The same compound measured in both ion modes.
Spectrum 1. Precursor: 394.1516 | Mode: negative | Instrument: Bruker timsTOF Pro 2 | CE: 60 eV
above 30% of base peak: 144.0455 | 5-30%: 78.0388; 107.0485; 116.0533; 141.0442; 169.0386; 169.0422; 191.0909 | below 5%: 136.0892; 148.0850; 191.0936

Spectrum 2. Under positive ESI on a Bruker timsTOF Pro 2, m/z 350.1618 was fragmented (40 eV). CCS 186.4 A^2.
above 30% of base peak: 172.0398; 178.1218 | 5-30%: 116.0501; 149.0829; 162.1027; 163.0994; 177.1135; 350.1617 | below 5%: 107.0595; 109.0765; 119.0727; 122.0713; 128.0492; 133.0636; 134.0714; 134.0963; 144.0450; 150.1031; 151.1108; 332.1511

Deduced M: 349.1534 from 394.1516 as [M+HCOO]-, 349.1545 from 350.1618 as [M+H]+.
Formula	C19H19N5O2
Fragments	from the [M+H]+ precursor, 177.1135 C9H13N4+, 172.0398 C10H6NO2+, 163.0994 C8H11N4+, 162.1027 C9H12N3+, 116.0501 C8H6N+
Smiles	CCNc1cc2c(nn1)CCN(C(=O)c1cc3ccccc3[nH]c1=O)C2
